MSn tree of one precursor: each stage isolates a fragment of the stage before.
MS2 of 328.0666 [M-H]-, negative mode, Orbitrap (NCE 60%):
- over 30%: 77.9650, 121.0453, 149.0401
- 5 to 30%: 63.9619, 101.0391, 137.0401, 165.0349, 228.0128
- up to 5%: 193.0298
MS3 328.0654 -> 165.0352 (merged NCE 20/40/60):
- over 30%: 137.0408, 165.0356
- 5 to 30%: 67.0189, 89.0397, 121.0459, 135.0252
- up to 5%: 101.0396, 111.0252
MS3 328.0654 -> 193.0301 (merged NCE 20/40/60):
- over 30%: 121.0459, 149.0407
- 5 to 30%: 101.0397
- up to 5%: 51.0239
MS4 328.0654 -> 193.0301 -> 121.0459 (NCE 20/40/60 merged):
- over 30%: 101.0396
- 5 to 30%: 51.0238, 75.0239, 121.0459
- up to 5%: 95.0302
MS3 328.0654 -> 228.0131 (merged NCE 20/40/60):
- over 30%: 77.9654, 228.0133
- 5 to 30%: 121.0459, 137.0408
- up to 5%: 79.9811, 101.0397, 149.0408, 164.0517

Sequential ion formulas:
C14H15FNO5S- -(C5H8O2)-> C9H7FNO3S-
1. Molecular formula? C14H16FNO5S
2. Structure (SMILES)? Cc1c(S(=O)(=O)NC(C(=O)O)C(C)C)oc2ccc(F)cc12
